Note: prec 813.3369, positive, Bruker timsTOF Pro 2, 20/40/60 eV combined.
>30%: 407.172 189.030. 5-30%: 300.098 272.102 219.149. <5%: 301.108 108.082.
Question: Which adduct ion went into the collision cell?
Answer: [2M+H]+
Question: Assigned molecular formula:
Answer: C22H22N4O4
Question: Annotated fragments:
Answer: 300.098 C15H14N3O4+; 272.102 C14H14N3O3+; 189.030 C9H5N2O3+
Question: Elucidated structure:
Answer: CN(C(=O)C1CCN(C(=O)c2ccc3[nH]nc(C(=O)O)c3c2)CC1)c1ccccc1
